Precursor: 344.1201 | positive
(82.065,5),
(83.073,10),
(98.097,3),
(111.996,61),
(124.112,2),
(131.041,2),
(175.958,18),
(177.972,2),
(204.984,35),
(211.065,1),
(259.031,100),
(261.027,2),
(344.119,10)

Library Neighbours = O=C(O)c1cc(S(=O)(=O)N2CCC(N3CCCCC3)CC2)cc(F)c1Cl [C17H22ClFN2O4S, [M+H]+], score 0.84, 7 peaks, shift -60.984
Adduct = [M+H]+
Formula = C15H22ClN3O2S
Fragments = 259.031 C10H12ClN2O2S+, 175.958 C5H3ClNO2S+, 83.073 C5H9N+
Smiles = O=S(=O)(c1cncc(Cl)c1)N1CCCC(N2CCCCC2)C1
Instrument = Bruker timsTOF Pro 2
Collision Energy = 40 eV
Ccs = 175.9
